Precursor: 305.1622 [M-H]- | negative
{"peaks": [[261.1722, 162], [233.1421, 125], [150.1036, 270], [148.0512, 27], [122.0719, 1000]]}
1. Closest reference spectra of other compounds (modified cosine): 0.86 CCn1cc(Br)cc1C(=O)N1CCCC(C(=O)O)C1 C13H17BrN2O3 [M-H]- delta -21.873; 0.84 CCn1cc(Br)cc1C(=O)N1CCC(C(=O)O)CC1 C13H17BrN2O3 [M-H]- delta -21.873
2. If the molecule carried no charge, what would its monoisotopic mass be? 306.1692
3. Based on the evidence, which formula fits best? C15H22N4O3
4. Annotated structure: CCn1nc(NC(=O)C2CCC(C(=O)O)NC2)cc1C1CC1
5. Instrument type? Bruker timsTOF Pro 2
6. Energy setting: 40 eV
7. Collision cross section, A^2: 178.6
